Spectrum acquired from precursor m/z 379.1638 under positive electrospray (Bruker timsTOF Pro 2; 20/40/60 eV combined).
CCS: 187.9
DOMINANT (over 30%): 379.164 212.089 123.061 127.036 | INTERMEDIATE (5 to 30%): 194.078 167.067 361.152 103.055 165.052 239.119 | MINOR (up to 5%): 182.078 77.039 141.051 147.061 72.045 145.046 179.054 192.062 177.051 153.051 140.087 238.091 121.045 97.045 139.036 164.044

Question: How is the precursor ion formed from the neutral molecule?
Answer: [M+H]+
Question: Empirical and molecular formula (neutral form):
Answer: C20H21F3N2O2
Question: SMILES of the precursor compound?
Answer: Cc1ccc(CNC(=O)CN2CC(O)CC2c2cc(F)ccc2F)cc1F
